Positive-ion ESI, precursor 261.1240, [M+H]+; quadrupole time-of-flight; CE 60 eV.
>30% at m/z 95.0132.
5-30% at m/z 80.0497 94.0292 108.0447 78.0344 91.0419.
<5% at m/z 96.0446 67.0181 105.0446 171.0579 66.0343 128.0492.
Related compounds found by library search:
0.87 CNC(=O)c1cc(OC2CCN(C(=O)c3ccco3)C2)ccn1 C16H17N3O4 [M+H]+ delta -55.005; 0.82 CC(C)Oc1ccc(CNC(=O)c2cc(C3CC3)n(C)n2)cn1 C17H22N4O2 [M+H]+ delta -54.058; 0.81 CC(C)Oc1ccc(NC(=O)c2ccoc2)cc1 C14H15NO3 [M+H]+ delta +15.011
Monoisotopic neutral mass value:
260.1161
Empirical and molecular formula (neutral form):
C14H16N2O3
State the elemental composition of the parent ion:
C14H17N2O3+
Assign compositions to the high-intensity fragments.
108.0447 C6H6NO+, 95.0132 C5H3O2+, 94.0292 C5H4NO+, 80.0497 C5H6N+, 78.0344 C5H4N+
Assigned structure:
CC(C)Oc1ccc(CNC(=O)c2ccoc2)cn1
